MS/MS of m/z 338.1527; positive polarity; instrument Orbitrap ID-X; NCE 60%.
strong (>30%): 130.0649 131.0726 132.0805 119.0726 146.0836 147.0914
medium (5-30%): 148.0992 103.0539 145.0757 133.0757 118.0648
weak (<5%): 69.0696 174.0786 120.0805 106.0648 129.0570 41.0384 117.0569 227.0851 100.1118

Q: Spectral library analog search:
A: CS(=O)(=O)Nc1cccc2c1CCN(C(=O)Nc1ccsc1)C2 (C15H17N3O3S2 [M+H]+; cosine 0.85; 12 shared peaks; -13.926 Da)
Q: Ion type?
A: [M+H]+
Q: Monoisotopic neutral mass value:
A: 337.1460
Q: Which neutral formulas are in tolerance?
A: C19H19F4N (+0.2 ppm), C16H23N3O3S (-1.7 ppm), C16H20F5NO (-3.2 ppm), C24H19NO (-3.7 ppm), C16H21ClFN5 (-4.5 ppm); 23 CHNOPSFCl formulas within 5 ppm
Q: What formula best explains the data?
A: C16H23N3O3S
Q: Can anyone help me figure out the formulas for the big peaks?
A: 132.0805 C9H10N+; 131.0726 C9H9N+; 130.0649 C9H8N+
Q: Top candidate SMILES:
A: O=C(NCC1CCC1)N1CCc2c(cccc2NS(C)(=O)=O)C1
Q: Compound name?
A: N-(cyclobutylmethyl)-5-methanesulfonamido-1,2,3,4-tetrahydroisoquinoline-2-carboxamide
